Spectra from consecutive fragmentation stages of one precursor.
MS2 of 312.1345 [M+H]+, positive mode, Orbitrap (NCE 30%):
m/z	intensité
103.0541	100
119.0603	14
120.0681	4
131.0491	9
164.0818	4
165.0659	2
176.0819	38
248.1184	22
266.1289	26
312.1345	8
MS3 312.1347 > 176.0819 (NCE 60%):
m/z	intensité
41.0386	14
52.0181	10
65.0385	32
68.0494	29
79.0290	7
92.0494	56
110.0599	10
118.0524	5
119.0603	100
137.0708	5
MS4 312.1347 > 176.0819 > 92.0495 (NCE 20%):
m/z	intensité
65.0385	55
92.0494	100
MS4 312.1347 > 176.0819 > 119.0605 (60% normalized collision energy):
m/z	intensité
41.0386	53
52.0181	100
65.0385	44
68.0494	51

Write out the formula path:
C17H18N3O3+ -(C8H8O2)-> C9H10N3O+ -(C2H3NO)-> C7H7N2+
Formula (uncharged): C17H17N3O3
Write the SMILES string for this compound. O=C(NCC(C(=O)O)c1ccccc1)c1ccnc(C2CC2)n1
